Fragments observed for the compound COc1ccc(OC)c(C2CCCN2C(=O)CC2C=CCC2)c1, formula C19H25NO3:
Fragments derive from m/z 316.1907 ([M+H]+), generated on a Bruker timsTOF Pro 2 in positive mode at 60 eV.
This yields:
70.065  87.1 C4H8N+
77.039  39.8 C6H5+
91.054  78.6 C7H7+
115.054  34.1 C9H7+
121.065  88.6 C8H9O+
133.065  38.1 C9H9O+
145.065  56.5 C10H9O+
161.060  100.0 C10H9O2+
